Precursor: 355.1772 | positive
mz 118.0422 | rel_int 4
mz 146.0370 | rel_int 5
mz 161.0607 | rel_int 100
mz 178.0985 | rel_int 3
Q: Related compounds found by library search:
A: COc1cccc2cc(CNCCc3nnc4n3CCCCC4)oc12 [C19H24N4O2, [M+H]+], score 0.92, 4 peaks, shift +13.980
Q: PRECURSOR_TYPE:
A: [M+H]+
Q: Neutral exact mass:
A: 354.1692
Q: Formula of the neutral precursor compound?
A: C19H22N4O3
Q: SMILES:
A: COc1ccc2oc(CNC3CCCN(c4ncc[nH]c4=O)C3)cc2c1
Q: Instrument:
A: Bruker timsTOF Pro 2
Q: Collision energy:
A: 40 eV
Q: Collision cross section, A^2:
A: 187.9
